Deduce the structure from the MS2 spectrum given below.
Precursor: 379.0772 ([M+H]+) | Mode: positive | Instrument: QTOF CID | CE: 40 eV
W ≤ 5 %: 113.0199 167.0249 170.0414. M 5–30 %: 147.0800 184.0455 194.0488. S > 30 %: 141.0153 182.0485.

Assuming [M+H]+, subtracting the adduct gives 379.0772 - 1.0073 = 378.0699 Da for the neutral.
174 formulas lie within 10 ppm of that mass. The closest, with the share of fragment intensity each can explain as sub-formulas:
C16H14N2O9 0.0 ppm, 100%
C12H10F4N6O4 -0.1 ppm, 100%
C11H11N10O4P -0.8 ppm, 100%
C17H13ClF2N4O2 +1.1 ppm, 100%
C12H11ClN10O3 -1.3 ppm, 100%
C17H13ClF2N4O2 or C16H14N2O9? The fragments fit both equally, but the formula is C17H13ClF2N4O2 (+1.1 ppm, RDBE 12).
Explained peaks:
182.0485 C8H9ClN3+, loss of C9H5F2NO2
141.0153 C7H3F2O+, loss of C10H11ClN4O
With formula C17H13ClF2N4O2, the structure that explains the spectrum is c1cc(Cl)cc2nc(NC(=O)CNC(=O)c3ccc(F)cc3F)n(C)c12.
